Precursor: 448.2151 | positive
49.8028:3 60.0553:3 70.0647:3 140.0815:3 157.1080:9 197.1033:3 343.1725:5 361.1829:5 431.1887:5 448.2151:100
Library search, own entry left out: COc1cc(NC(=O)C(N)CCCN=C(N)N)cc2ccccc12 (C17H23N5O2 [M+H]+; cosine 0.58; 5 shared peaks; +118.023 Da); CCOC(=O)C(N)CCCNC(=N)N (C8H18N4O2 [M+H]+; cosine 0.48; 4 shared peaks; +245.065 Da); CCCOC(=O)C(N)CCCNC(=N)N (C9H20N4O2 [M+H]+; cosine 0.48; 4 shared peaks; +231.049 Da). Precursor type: [M+H]+. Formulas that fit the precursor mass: C16H29N7O8 (+0.1 ppm), C14H29ClF3N9O2 (-1.5 ppm), C17H33N7O3S2 (-1.8 ppm), C18H39Cl2N3O3S (-2.4 ppm), C25H35ClNO2P (-3.5 ppm); 67 CHNOPSFCl formulas within 5 ppm. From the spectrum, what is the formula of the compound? C16H29N7O8. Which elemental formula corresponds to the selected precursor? C16H30N7O8+. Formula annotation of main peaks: 431.1887 C16H27N6O8+; 361.1829 C13H25N6O6+; 343.1725 C13H23N6O5+; 157.1080 C6H13N4O+; 60.0553 CH6N3+. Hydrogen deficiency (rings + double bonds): 6. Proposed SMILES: NC(N)=NCCCC(N)C(=O)NCC(=O)NC(CCC(=O)O)C(=O)NC(CO)C(=O)O. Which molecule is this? Arg-gly-glu-ser. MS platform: Orbitrap ID-X. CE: NCE 20%.
